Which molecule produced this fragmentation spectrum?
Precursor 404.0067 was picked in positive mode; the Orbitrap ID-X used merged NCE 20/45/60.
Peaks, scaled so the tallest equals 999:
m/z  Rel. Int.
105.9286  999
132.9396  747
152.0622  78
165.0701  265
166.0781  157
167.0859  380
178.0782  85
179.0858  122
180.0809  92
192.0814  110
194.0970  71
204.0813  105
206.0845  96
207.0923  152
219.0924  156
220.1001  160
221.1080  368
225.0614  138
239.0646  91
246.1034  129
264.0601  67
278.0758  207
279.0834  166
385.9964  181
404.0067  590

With [M+H]+ as the ion type, we get M = 404.0067 - 1.0073 = 402.9994.
Allowing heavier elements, C17H14BrN3O2S fits at +1.0 ppm (RDBE 12).
Going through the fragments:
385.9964 C17H13BrN3OS+, loss of water (H2O)
279.0834 C16H13N3S+, loss of CH2BrO2
278.0758 C16H12N3S+, loss of CH3BrO2
264.0601 C15H10N3S+, loss of C2H5BrO2
219.0924 C15H11N2+, loss of C2H4BrNO2S
167.0859 C13H11+, loss of C4H4BrN3O2S
166.0781 C13H10+, loss of C4H5BrN3O2S
165.0701 C13H9+, loss of C4H6BrN3O2S
152.0622 C12H8+, loss of C5H7BrN3O2S
Fragment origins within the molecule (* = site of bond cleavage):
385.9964 *C(=O)CSc1nnc(Br)n1-c1ccc(C2CC2)c2ccccc12
279.0834 *CSc1nnc(*)n1-c1ccc(C2CC2)c2ccccc12
278.0758 *CSc1nnc(*)n1-c1ccc(C2CC2)c2ccccc12
264.0601 *Sc1nnc(*)n1-c1ccc(C2CC2)c2ccccc12
Thus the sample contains Lesinurad (C17H14BrN3O2S), drawn as O=C(O)CSc1nnc(Br)n1-c1ccc(C2CC2)c2ccccc12.
